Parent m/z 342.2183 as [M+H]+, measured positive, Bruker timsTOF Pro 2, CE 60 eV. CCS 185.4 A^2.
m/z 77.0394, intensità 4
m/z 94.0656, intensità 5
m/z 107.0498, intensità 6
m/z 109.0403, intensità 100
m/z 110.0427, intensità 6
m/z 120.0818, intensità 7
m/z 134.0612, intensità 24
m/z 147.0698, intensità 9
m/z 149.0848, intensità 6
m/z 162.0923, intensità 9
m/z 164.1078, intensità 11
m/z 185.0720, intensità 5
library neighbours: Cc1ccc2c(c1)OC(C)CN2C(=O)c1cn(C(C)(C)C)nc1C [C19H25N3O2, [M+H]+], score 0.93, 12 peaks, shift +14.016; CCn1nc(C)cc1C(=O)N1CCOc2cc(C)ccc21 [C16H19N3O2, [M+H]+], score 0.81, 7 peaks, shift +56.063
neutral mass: 341.2103
formula: C20H27N3O2
fragments: 164.1078 C10H14NO+; 162.0923 C10H12NO+; 147.0698 C9H9NO+; 134.0612 C8H8NO+; 109.0403 C5H5N2O+
diagnostic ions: 77.0394 = phenyl
smiles: CCC(CC)n1ncc(C(=O)N2CC(C)Oc3cc(C)ccc32)c1C
